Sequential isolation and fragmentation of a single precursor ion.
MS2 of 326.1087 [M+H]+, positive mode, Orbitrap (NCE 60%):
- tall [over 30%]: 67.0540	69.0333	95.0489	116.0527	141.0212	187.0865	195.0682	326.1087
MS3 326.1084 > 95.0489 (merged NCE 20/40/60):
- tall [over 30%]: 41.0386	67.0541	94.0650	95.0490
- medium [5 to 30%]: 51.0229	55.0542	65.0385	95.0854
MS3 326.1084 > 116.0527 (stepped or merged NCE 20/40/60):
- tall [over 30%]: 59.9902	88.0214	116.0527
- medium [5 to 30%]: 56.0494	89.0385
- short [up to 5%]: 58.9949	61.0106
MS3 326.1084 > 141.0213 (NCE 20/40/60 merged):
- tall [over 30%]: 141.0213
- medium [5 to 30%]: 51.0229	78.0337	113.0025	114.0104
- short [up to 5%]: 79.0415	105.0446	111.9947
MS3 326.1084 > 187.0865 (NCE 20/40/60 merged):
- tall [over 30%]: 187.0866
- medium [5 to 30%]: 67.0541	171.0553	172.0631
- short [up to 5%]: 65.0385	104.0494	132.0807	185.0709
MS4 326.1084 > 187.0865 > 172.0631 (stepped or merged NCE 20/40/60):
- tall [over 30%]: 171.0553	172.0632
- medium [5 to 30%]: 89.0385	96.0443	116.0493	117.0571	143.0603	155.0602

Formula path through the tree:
C15H21ClN3OS+ -(C9H14ClN3S)-> C6H7O+
C15H21ClN3OS+ -(C10H11ClN2O)-> C5H10NS+
C15H21ClN3OS+ -(C9H15NOS)-> C6H6ClN2+
C15H21ClN3OS+ -(C4H10ClNS)-> C11H11N2O+ -(CH3)-> C10H8N2O+
formula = C15H20ClN3OS
smiles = O=C(C1CCCN(c2ccncc2Cl)C1)N1CCSCC1
